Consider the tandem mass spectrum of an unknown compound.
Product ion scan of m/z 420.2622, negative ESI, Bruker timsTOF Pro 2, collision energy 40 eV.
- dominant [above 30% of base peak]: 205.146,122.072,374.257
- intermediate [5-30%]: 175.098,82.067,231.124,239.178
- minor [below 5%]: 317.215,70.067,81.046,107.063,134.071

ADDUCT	[M+HCOO]-
NEUTRAL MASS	375.2634
PRECURSOR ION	C21H34N5O4-
FRAGMENTS	374.257 C20H32N5O2-; 205.146 C11H17N4-; 175.098 C9H11N4-; 122.072 C6H8N3-; 82.067 C5H8N-
NEUTRAL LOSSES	CH2O2 (formic acid from the adduct) to 374.257
FORMULA	C20H33N5O2
RDBE	7
GROUPS	urea, piperidine, pyrimidine
SMILES	c1(C)nc(C)cc(N2CCC(NC(=O)NC3CC(C)(C)OC3(C)C)CC2)n1
